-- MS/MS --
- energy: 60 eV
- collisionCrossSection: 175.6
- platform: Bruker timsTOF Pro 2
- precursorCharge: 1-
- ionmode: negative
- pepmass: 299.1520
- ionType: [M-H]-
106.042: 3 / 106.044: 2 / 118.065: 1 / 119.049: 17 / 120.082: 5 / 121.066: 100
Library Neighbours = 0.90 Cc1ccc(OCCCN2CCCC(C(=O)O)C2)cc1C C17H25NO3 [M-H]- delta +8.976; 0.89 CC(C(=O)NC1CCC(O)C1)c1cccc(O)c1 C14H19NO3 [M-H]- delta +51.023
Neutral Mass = 300.1586
Candidate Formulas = C11H23F3N4S (-0.9 ppm), C16H20N4O2 (+2.2 ppm), C12H26ClFN2O3 (-7.7 ppm), C10H25ClN4O4 (+9.5 ppm); 25 CHNOPSFCl formulas within 10 ppm
Formula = C16H20N4O2
Precursor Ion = C16H19N4O2-
Rdbe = 9
Groups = amide, benzene ring
Smiles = Cc1ccc(OCC(=O)NC2CCc3ncnn3C2)cc1C
